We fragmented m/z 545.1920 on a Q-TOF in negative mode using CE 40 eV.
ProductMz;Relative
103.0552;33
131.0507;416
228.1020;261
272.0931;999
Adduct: [2M-H]-
Formula: C15H15NO4
Smiles: Cc1c(C(=O)N2CCC(C(=O)O)C2)oc2ccccc12
